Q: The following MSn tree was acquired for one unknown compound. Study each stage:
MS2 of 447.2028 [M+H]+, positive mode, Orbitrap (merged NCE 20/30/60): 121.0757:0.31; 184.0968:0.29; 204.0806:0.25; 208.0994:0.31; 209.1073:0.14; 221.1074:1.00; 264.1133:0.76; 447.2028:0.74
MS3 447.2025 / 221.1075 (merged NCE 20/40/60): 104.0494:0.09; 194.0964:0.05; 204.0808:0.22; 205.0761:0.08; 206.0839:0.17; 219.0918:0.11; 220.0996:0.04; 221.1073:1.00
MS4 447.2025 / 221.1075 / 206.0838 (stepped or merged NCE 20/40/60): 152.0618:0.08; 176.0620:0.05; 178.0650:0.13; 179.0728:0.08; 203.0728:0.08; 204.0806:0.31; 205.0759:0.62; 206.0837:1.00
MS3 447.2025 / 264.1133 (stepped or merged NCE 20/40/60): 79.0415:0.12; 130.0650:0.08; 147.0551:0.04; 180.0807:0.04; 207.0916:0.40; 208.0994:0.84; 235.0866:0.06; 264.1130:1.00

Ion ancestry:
C25H27N4O4+, minus C10H14N2O4 gives C15H13N2+, minus CH3 gives C14H10N2+
C25H27N4O4+, minus C9H13NO3 gives C16H14N3O+
1. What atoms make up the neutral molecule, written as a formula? C25H26N4O4
2. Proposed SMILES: COc1cc(NC(=O)NCC(c2cccnc2)c2c[nH]c3ccccc23)cc(OC)c1OC
3. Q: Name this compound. 1-[2-(1H-INDOL-3-YL)-2-(PYRIDIN-3-YL)ETHYL]-3-(3,4,5-TRIMETHOXYPHENYL)UREA
